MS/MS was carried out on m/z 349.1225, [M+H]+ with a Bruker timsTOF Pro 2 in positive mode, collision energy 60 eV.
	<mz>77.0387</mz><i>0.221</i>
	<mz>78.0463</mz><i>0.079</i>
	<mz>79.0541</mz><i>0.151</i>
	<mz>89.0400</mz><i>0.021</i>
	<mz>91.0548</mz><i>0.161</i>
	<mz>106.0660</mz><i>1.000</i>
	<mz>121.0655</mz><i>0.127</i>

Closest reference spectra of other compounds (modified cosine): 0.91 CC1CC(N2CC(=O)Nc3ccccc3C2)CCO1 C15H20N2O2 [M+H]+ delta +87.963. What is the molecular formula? C17H20N2O4S. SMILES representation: CNC(=O)Cc1ccc(NS(=O)(=O)c2ccc(OC)cc2C)cc1.
